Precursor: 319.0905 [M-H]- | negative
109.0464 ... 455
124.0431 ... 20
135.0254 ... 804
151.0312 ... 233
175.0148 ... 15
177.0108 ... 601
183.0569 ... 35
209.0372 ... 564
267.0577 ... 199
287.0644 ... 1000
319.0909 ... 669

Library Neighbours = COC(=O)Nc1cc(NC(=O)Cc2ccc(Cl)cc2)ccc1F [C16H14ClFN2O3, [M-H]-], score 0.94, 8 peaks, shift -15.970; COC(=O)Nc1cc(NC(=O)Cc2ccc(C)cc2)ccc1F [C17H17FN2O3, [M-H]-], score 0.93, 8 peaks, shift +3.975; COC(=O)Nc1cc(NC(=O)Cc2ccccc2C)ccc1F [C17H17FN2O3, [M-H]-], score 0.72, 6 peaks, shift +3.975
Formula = C16H14F2N2O3
Precursor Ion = C16H13F2N2O3-
Fragments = 287.0644 C15H9F2N2O2-; 209.0372 C9H6FN2O3-; 177.0108 C8H2FN2O2-; 135.0254 C8H4FO-; 109.0464 C7H6F-
Smiles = COC(=O)Nc1cc(NC(=O)Cc2ccc(F)cc2)ccc1F
Name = methyl N-{2-fluoro-5-[2-(4-fluorophenyl)acetamido]phenyl}carbamate
Instrument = Bruker timsTOF Pro 2
Collision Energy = stepped 20/40/60 eV
Ccs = 177.3
